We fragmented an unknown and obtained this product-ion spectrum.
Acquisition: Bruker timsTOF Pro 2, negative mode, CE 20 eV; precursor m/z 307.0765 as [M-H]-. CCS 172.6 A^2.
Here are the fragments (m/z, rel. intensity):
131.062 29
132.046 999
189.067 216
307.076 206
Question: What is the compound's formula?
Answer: C14H16N2O4S
Question: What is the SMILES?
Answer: Cc1cc(C#N)ccc1OCC(=O)NC1CCS(=O)(=O)C1
